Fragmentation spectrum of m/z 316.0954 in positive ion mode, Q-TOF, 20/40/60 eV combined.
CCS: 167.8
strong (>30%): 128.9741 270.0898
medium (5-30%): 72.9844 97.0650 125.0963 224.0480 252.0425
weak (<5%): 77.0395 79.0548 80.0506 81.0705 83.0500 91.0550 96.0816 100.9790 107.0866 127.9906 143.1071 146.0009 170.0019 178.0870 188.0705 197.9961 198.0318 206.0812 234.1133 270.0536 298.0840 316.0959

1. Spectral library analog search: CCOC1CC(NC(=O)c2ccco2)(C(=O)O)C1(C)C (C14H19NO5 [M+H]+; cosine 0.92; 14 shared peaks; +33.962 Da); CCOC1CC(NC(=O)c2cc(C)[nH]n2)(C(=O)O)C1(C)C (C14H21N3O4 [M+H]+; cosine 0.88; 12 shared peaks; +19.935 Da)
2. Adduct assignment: [M+H]+
3. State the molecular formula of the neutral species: C14H18ClNO5
4. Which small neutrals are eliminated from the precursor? CH2O2 (formic acid (or H2O + CO)) to 270.0898
5. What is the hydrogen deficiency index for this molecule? 6
6. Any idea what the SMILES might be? CCOC1CC(NC(=O)c2ccc(Cl)o2)(C(=O)O)C1(C)C
7. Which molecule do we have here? 1-(5-chlorofuran-2-amido)-3-ethoxy-2,2-dimethylcyclobutane-1-carboxylic acid
